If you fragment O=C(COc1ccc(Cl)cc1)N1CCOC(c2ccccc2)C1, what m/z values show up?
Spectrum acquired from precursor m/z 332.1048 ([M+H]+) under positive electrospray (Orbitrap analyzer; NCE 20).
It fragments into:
141.010; 5 | 146.096; 18 | 162.091; 4 | 164.107; 21
176.107; 59 | 205.109; 6 | 212.047; 4 | 213.031; 18
332.104; 100
